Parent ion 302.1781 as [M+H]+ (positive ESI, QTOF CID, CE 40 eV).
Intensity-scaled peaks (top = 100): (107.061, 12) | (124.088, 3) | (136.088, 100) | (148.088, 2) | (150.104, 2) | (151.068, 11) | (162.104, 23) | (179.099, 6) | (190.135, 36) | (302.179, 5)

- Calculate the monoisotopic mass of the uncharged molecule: 301.1703
- What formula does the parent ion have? C16H21FN5+
- Dominant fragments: 190.135 C11H16N3+; 162.104 C9H12N3+; 136.088 C7H10N3+
- Any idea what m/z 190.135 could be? C11H16N3+
- Seeing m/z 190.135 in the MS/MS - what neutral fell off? C5H5FN2
- Molecular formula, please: C16H20FN5
- Rings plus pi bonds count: 9
- What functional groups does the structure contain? aniline nitrogen; pyridine; piperidine; pyrimidine; aryl fluoride
- Structure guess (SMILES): Cc1cc(N2CCC(Nc3ncccc3F)CC2)nc(C)n1
- Name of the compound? N-[1-(2,6-dimethylpyrimidin-4-yl)piperidin-4-yl]-3-fluoropyridin-2-amine
